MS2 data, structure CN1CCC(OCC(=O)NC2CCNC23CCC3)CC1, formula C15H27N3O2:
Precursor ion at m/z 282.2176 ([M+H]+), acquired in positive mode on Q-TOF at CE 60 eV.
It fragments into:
strong	98.0969 [C6H12N+],82.0657 [C5H8N+],70.0658 [C4H8N+],110.0966 [C7H12N+]
medium	96.0815 [C6H10N+],79.0563 [C6H7+],81.0707 [C6H9+],86.0965 [C5H12N+]
CCS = 171.9
